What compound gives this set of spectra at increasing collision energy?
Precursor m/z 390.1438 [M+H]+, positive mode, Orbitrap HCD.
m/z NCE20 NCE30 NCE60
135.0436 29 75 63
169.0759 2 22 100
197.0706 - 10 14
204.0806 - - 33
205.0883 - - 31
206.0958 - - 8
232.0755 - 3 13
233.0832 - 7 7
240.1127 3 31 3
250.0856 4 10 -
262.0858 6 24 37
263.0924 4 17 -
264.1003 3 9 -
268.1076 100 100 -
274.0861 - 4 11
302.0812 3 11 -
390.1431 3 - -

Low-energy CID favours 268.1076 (C15H14N3O2+), whereas high-energy CID favours 169.0759 (C11H9N2+).
- Assigned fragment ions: 302.0812 C19H12NO3+, 274.0861 C18H12NO2+, 268.1076 C15H14N3O2+, 263.0924 C17H13NO2+, 262.0858 C17H12NO2+, 250.0856 C16H12NO2+, 240.1127 C14H14N3O+, 232.0755 C16H10NO+
- State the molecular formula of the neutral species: C22H19N3O4
- Canonical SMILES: CN1CC(=O)N2C(Cc3c([nH]c4ccccc34)C2c2ccc3c(c2)OCO3)C1=O
- State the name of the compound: Tadalafil
